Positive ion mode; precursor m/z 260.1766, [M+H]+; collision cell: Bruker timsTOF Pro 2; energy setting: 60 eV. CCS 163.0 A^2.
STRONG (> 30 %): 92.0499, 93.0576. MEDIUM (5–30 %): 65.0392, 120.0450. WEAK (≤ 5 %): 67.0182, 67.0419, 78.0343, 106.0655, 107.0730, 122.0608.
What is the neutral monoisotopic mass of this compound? 259.1685. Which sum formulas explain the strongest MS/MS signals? 120.0450 C7H6NO+; 93.0576 C6H7N+; 92.0499 C6H6N+; 67.0419 C4H5N+; 65.0392 C5H5+. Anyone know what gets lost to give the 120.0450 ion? C8H16N2. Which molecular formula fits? C15H21N3O. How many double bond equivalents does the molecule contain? 7. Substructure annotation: amide, nitrile, pyridine. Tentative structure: Cc1ncccc1C(=O)N(CCC#N)CC(C)(C)C.
